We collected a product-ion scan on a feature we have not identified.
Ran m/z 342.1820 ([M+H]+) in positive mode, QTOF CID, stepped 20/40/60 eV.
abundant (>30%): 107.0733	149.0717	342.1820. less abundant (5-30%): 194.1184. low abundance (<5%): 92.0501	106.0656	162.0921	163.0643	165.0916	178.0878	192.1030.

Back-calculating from [M+H]+, 342.1820 - 1.0073 yields a neutral mass of 341.1747 Da.
Tolerance 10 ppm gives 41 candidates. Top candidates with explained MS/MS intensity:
C16H24FN3O4 -1.1 ppm, 100%
C19H23N3O3 +2.3 ppm, 100%
C14H24ClN7O +4.8 ppm, 100%
C13H24N7O2P +5.3 ppm, 100%
C12H20FN9O2 +6.8 ppm, 100%
Fragment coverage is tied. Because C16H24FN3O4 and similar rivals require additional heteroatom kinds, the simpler C19H23N3O3 is chosen (+2.3 ppm; RDBE 10).
Fragments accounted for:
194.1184 C11H16NO2+, loss of C8H8N2O
165.0916 C10H13O2+, loss of C9H11N3O
149.0717 C8H9N2O+, loss of C11H15NO2
107.0733 C7H9N+, loss of C12H15N2O3
106.0656 C7H8N+, loss of C12H16N2O3
Annotated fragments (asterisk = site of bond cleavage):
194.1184 *N1CCc2cc(OC)c(OC)cc2C1
149.0717 *C(=O)NCc1ccc(C)nc1
107.0733 *Cc1ccc(C)nc1
106.0656 *Cc1ccc(C)nc1
Correct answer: COc1cc2c(cc1OC)CN(C(=O)NCc1ccc(C)nc1)CC2 with formula C19H23N3O3
